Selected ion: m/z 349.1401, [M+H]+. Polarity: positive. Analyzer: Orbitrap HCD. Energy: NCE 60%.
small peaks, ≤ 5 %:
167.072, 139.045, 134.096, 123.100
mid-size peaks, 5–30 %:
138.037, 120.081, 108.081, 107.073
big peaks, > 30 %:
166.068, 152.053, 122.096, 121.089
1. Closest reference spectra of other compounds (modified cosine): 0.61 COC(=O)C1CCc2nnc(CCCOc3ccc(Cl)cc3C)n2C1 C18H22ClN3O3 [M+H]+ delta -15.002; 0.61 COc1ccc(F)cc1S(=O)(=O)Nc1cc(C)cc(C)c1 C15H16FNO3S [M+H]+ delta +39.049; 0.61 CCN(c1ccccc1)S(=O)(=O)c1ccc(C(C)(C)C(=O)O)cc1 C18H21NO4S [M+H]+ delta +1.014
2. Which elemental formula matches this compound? C18H24N2OS2
3. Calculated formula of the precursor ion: C18H25N2OS2+
4. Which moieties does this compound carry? aniline nitrogen; thioether; benzene ring
5. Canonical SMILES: CN(C)c1ccc(SCOCSc2ccc(N(C)C)cc2)cc1
6. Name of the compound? 4-{[({[4-(dimethylamino)phenyl]sulfanyl}methoxy)methyl]sulfanyl}-N,N-dimethylaniline
